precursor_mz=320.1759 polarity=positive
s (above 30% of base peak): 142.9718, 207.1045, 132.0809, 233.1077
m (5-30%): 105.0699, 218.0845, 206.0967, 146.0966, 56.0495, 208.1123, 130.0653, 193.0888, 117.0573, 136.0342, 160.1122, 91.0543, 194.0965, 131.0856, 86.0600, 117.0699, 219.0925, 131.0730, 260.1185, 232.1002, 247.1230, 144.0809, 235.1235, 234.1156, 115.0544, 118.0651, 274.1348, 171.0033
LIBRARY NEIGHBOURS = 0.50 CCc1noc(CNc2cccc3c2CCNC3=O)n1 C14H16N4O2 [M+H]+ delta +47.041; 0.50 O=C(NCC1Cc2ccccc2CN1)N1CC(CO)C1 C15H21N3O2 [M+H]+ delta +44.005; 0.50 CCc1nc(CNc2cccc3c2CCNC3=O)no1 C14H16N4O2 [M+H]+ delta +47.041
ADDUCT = [M+H]+
FORMULA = C20H21N3O
FRAGMENTS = 233.1077 C16H13N2+; 218.0845 C15H10N2+; 91.0543 C7H7+; 86.0600 C4H8NO+; 56.0495 C3H6N+
INSTRUMENT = Orbitrap ID-X
COLLISION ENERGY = NCE 60
